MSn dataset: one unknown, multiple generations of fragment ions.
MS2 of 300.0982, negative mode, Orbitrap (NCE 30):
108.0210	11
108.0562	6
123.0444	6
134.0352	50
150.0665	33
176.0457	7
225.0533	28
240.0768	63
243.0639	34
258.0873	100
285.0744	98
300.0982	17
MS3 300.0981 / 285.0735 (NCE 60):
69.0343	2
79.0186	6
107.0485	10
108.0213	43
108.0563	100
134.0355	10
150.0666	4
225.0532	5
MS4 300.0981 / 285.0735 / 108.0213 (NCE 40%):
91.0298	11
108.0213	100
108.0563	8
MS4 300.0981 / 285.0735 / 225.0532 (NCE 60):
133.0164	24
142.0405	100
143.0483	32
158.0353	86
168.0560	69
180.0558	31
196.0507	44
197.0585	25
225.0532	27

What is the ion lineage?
C15H14N3O4-, minus CH3 gives C14H11N3O4-, minus C2H4O2 gives C12H7N3O2-
ADDUCT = [M-H]-
FORMULA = C15H15N3O4
SMILES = COc1ccc(Oc2ncccc2NC(C)=O)c(C(N)=O)c1
